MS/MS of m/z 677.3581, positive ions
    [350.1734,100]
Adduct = [2M+Na]+
Neutral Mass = 327.1834
Formula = C20H25NO3
Precursor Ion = C40H50N2NaO6+
Fragments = 350.1734 C20H25NNaO3+
Instrument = Bruker timsTOF Pro 2
Collision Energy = 40 eV
Ccs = 266.1
